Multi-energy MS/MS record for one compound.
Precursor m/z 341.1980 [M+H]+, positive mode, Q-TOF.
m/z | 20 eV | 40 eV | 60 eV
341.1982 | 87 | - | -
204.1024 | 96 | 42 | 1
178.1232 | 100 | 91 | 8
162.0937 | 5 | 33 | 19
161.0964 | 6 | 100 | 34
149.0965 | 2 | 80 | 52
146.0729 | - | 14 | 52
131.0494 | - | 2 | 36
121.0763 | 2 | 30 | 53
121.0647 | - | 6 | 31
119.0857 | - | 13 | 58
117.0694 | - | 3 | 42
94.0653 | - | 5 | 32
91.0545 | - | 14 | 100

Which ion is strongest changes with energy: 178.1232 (C11H16NO+) at the low end, 91.0545 (C7H7+) at the high end.
{"fragments": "204.1024 C12H14NO2+; 178.1232 C11H16NO+; 161.0964 C11H13O+; 149.0965 C10H13O+; 146.0729 C8H8N3+; 131.0494 C9H7O+; 121.0763 C7H9N2+; 121.0647 C8H9O+", "formula": "C19H24N4O2", "smiles": "COc1cccc2c1CCN(C(=O)NC1CCc3[nH]ncc3C1)CC2"}
